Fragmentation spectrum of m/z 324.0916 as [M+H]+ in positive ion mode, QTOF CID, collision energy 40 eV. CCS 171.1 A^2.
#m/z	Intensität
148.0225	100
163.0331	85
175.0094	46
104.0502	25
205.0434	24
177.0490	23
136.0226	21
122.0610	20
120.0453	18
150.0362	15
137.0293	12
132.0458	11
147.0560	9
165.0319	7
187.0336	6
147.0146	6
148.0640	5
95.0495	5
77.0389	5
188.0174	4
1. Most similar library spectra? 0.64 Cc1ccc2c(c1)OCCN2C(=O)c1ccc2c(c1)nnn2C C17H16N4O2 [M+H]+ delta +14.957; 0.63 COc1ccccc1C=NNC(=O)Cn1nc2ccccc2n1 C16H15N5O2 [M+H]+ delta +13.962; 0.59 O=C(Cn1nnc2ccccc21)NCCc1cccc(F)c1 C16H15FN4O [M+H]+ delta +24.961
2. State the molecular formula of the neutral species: C16H13N5OS
3. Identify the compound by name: N-[(1,3-benzothiazol-2-yl)methyl]-2-(1H-1,2,3-benzotriazol-1-yl)acetamide
4. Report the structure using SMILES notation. O=C(Cn1nnc2ccccc21)NCc1nc2ccccc2s1
